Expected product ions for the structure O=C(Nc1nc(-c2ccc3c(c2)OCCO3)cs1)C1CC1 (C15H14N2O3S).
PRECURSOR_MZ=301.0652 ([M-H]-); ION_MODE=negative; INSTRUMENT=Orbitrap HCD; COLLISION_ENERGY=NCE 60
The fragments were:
(109.0401 83)
(146.0239 31)
(171.0190 11)
(172.0271 26)
(177.0118 36) = C8H5N2OS-
(205.0066 100) = C9H5N2O2S-
(245.0378 20) = C12H9N2O2S-
(273.0323 12) = C13H9N2O3S-
